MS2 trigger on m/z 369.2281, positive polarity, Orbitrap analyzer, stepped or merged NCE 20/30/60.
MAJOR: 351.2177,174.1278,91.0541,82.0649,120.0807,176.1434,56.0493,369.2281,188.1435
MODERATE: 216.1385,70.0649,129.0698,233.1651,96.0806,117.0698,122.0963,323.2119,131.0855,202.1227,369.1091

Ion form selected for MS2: [M+H]+. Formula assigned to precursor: C21H29N4O2+. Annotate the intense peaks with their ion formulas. 351.2177 C21H27N4O+, 174.1278 C12H16N+, 120.0807 C8H10N+, 91.0541 C7H7+, 82.0649 C5H8N+. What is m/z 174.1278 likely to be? C12H16N+. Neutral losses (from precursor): H2O (water) to 351.2177. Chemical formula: C21H28N4O2. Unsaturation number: 10. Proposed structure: O=C(Cn1cc(CC2(O)CCC2)nn1)N1CCC(Cc2ccccc2)CC1.
